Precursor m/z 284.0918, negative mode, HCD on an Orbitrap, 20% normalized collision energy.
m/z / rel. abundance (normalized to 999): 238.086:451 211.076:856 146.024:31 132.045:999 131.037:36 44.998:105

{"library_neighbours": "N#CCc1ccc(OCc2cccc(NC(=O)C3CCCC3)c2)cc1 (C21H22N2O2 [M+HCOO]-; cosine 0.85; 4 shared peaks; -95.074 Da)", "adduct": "[M+HCOO]-", "neutral_mass": "239.0946", "candidate_formulas": "C10H14ClN5 (-0.7 ppm), C10H13F4NO (+1.1 ppm), C15H13NO2 (-4.3 ppm), C6H15FN5O2P (-4.8 ppm), C9H18ClNO4 (+4.9 ppm); 8 CHNOPSFCl formulas within 5 ppm", "formula": "C15H13NO2", "fragments": "238.086 C15H12NO2-, 211.076 C14H11O2-, 132.045 C8H6NO-, 131.037 C8H5NO-", "class": "Stilbenes", "groups": "phenol, nitrile, benzene ring", "smiles": "N#CC(Cc1ccc(O)cc1)c1ccc(O)cc1"}
